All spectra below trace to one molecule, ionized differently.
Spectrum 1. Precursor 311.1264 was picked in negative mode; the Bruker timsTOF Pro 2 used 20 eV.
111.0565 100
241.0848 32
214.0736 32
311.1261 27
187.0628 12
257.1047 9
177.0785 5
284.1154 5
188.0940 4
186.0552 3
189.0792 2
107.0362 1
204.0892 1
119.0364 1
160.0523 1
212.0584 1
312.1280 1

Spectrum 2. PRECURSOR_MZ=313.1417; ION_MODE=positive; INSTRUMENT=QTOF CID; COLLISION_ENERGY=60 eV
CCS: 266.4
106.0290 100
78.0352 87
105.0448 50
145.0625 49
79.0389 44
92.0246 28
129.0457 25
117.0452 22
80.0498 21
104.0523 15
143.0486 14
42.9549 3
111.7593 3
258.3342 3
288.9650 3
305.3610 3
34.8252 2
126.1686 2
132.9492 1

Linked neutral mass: 312.1337 from 311.1264 as [M-H]-, 312.1344 from 313.1417 as [M+H]+
Formula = C15H16N6O2
Fragments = from the [M-H]- precursor, 241.0848 C11H9N6O-; 214.0736 C10H8N5O-; 187.0628 C9H7N4O-; 177.0785 C8H9N4O-; 111.0565 C5H7N2O-
Smiles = CCCc1nc(Cn2cc(NC(=O)c3ccncc3)cn2)no1
